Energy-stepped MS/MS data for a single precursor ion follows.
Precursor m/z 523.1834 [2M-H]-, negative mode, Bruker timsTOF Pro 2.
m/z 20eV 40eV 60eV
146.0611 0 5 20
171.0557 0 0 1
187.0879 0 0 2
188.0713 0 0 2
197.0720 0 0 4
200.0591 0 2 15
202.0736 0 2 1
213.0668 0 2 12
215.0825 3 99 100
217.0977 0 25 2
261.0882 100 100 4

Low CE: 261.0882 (C13H13N2O4-) most intense. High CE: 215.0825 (C12H11N2O2-) most intense.
FRAGMENTS: 261.0882 C13H13N2O4-; 217.0977 C12H13N2O2-; 215.0825 C12H11N2O2-; 213.0668 C12H9N2O2-; 200.0591 C11H8N2O2-; 146.0611 C9H8NO-
FORMULA: C13H14N2O4
SMILES: CN(CC(=O)O)C(=O)c1ccc2c(c1)CCC(=O)N2
